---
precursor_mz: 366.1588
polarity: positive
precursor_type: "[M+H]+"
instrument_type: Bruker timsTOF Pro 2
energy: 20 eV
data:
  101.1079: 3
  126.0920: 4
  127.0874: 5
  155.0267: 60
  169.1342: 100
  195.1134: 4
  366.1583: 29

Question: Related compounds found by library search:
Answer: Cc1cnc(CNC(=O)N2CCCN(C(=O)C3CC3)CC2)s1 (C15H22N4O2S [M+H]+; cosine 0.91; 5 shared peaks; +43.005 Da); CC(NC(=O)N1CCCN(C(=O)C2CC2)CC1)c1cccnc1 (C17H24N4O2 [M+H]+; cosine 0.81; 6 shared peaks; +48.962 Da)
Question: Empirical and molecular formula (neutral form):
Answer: C18H24ClN3O3
Question: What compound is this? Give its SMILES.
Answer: COc1ccc(Cl)cc1CNC(=O)N1CCCN(C(=O)C2CC2)CC1
